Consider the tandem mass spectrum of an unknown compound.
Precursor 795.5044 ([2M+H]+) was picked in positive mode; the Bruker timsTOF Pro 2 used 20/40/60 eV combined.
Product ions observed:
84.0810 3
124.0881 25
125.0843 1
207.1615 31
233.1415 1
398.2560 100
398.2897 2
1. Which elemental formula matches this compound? C22H31N5O2
2. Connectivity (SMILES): CCOc1ccccc1CCNC(=O)N1CCCCC1c1nnc2n1CCCC2
